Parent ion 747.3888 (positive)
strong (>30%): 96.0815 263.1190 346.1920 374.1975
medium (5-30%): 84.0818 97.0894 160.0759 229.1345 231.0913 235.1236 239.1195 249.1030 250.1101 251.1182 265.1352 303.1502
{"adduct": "[2M+H]+", "neutral_mass": "373.1903", "formula": "C22H23N5O", "smiles": "c1cccc2c1CN1CCCC1CN2C(=O)c1cn(-c2ccc(C)cc2)nn1", "instrument": "Bruker timsTOF Pro 2", "collision_energy": "60 eV", "ccs": "274.6"}
